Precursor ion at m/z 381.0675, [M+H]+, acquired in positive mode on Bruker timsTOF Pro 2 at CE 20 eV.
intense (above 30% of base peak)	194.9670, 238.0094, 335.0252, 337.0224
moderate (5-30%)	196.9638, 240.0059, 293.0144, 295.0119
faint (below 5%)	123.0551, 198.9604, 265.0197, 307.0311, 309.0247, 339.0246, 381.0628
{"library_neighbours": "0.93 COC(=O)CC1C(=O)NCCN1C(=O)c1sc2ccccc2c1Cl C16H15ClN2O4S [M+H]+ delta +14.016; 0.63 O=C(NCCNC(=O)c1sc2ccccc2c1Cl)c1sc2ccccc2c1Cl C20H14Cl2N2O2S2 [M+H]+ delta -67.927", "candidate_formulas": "C12H20ClF3N2O2S2 (-1.2 ppm), C17H17ClN2O4S (+1.2 ppm), C9H22Cl2N6O2S2 (-5.4 ppm), C12H21Cl2F2N2O3P (-8.6 ppm); 190 CHNOPSFCl formulas within 10 ppm", "formula": "C17H17ClN2O4S", "smiles": "CCOC(=O)CC1C(=O)NCCN1C(=O)c1sc2ccccc2c1Cl"}
